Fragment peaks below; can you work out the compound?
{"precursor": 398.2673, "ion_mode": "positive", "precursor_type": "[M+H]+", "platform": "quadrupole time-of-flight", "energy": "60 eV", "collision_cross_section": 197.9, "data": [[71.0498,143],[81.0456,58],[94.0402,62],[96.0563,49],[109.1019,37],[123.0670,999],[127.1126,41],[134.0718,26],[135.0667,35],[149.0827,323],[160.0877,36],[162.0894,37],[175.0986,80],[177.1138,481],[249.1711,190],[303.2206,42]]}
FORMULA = C21H31N7O
SMILES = CC(C)C1OCCCC1Nc1ccnc(N2CCC(Nc3cccnn3)CC2)n1
